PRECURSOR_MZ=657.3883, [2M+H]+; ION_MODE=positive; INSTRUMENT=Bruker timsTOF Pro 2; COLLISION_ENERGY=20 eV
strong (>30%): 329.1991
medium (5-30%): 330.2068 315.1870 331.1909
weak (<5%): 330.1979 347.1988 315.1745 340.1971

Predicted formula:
C18H24N4O2
